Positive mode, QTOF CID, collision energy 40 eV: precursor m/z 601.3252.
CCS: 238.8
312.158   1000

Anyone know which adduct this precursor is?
[2M+Na]+
Monoisotopic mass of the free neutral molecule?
289.1678
Formula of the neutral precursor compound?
C17H23NO3
